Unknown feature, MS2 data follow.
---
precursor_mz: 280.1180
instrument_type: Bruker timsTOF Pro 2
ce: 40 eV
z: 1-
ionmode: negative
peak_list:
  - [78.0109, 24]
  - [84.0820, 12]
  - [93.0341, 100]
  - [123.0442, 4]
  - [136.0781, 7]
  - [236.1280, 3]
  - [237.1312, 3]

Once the [M-H]- adduct is accounted for, M = 280.1180 + 1.0073 = 281.1253 Da.
Accurate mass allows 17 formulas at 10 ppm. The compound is C14H19NO5 (-3.7 ppm, 6 rings plus double bonds).
The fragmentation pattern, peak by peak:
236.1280 C13H18NO3-, loss of carbon dioxide (CO2)
136.0781 C8H10NO-, loss of C6H8O4
123.0442 C7H7O2-, loss of C7H11NO3
93.0341 C6H5O-, loss of C8H13NO4
84.0820 C5H10N-, loss of C9H8O5
78.0109 C5H2O-, loss of C9H16NO4
Solution: 2-ethyl-5-(5-methyl-1,4-oxazepane-4-carbonyl)furan-3-carboxylic acid (C14H19NO5), SMILES CCc1oc(C(=O)N2CCOCCC2C)cc1C(=O)O.
